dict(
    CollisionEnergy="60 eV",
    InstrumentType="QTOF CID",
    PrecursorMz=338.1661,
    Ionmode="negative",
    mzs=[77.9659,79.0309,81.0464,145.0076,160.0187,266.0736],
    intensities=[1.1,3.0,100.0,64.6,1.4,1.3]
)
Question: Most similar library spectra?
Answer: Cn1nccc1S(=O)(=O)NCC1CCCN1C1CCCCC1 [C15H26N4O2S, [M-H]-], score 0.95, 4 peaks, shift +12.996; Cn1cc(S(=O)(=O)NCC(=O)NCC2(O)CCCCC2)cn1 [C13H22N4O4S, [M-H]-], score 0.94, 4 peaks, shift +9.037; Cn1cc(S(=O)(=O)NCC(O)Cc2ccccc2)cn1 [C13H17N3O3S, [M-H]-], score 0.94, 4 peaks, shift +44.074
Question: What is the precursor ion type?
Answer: [M-H]-
Question: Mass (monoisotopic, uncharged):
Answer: 339.1729
Question: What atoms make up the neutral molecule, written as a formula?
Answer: C15H25N5O2S
Question: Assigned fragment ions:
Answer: 145.0076 C4H5N2O2S-; 81.0464 C4H5N2-; 79.0309 C4H3N2-
Question: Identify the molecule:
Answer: N-(1,3-di-tert-butyl-1H-pyrazol-5-yl)-1-methyl-1H-pyrazole-4-sulfonamide
Question: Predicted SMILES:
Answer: Cn1cc(S(=O)(=O)Nc2cc(C(C)(C)C)nn2C(C)(C)C)cn1
